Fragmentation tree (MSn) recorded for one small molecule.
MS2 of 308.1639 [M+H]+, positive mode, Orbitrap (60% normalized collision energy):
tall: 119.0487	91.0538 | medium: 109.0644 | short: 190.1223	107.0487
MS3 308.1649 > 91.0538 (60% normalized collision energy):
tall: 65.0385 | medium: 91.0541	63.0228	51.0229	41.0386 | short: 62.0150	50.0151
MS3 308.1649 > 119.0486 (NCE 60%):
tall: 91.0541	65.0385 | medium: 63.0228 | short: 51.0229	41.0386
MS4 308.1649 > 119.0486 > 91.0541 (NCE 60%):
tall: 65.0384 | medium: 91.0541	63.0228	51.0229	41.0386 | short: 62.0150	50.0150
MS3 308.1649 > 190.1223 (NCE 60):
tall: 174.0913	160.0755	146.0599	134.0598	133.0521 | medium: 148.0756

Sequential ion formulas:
C20H22NO2+ -(C13H15NO2)-> C7H7+
C20H22NO2+ -(C12H15NO)-> C8H7O+ -(CO)-> C7H7+
C20H22NO2+ -(C8H6O)-> C12H16NO+
Formula	C20H21NO2
Smiles	Cc1cccc(C(=O)Oc2ccc3c(c2)C(C)=CC(C)(C)N3)c1
